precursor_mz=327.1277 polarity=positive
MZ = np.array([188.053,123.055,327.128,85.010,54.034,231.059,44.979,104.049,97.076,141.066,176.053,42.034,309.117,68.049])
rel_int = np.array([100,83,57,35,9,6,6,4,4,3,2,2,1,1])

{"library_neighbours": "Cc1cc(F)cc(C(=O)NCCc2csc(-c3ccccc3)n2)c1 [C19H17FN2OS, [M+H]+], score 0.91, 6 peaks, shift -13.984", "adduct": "[M+H]+", "formula": "C17H18N4OS", "smiles": "c1ccc(-c2nc(CCNC(=O)c3cc(C)nn3C)cs2)cc1", "instrument": "Orbitrap ID-X", "collision_energy": "NCE 20/30/60 merged"}
